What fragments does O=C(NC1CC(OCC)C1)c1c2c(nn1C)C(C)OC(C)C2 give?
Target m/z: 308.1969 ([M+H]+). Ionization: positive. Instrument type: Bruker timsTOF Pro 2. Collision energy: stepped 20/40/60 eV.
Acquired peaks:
ProductMz INTENSITY     label
  80.0503         4    C5H6N+
  93.0522         3
  94.0657         5    C6H8N+
  95.0618         4   C5H7N2+
 105.0459         3   C6H5N2+
 121.0770        18   C7H9N2+
 123.0925         6  C7H11N2+
 149.0720        30  C8H9N2O+
 167.1190         4 C9H15N2O+
 175.0876         5 C10H11N2O+
 193.0984        28 C10H13N2O2+
 236.1403         6 C12H18N3O2+
 264.1714         2 C14H22N3O2+
 290.1875         8 C16H24N3O2+
 308.1984       100 C16H26N3O3+
